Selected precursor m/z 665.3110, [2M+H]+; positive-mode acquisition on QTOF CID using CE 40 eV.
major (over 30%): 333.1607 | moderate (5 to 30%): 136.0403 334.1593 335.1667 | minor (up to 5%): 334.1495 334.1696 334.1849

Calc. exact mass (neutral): 332.1525. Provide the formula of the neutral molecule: C21H20N2O2. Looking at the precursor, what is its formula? C42H41N4O4+. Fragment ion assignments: 333.1607 C21H21N2O2+; 136.0403 C7H6NO2+. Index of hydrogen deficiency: 13. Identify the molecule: N-(2,2-diphenylethyl)-1-methyl-6-oxo-1,6-dihydropyridine-3-carboxamide. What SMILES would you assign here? Cn1cc(C(=O)NCC(c2ccccc2)c2ccccc2)ccc1=O.
